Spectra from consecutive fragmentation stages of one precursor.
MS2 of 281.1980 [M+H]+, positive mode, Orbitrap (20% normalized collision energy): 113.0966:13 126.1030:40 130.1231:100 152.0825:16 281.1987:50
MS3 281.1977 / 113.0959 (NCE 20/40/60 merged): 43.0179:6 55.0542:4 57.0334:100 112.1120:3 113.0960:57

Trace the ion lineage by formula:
C14H25N4O2+, minus C7H12N4O gives C7H13O+
Formula: C14H24N4O2
Smiles: CC(NC(=O)Nc1ccn(C(C)C)n1)C1CCCCO1
